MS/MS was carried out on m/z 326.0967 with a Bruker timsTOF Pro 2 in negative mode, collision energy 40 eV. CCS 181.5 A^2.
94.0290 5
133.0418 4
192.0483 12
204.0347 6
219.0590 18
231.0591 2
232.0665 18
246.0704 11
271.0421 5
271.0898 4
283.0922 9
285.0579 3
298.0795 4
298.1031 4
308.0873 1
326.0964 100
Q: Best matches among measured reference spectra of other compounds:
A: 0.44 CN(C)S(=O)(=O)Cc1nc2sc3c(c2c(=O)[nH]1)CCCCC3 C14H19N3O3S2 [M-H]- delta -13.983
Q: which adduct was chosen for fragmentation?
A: [M-H]-
Q: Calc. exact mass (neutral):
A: 327.1041
Q: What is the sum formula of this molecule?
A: C17H17N3O2S
Q: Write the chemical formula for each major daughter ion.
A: 246.0704 C12H12N3OS-; 232.0665 C12H12N2OS-; 219.0590 C11H11N2OS-
Q: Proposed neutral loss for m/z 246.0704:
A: C5H4O
Q: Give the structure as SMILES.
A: O=c1[nH]c(Cn2ccccc2=O)nc2sc3c(c12)CCCCC3
